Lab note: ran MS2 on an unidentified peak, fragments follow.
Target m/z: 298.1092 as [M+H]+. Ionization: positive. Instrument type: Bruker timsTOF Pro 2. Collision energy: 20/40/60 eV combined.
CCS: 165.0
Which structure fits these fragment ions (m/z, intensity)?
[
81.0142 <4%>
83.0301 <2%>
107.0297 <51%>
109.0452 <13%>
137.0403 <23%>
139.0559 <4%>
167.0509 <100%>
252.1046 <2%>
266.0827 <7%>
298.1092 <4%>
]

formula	C14H16FNO5
smiles	COCc1cc(C(=O)N2CCOC(C(=O)O)C2)ccc1F
